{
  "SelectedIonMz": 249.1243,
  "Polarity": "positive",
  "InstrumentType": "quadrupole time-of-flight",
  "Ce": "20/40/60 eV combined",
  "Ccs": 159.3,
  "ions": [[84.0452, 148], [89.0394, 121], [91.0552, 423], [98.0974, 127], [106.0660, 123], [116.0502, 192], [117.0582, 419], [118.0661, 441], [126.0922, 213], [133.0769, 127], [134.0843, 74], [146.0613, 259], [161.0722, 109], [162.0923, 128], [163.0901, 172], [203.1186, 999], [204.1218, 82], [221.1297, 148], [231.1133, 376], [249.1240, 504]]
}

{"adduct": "[M+H]+", "neutral_losses": "H2O (water) to 231.1133; CH2O2 (formic acid (or H2O + CO)) to 203.1186", "formula": "C13H16N2O3", "rdbe": "7", "name": "4-[cyclopropyl(propan-2-yl)carbamoyl]pyridine-2-carboxylic acid", "smiles": "CC(C)N(C(=O)c1ccnc(C(=O)O)c1)C1CC1"}
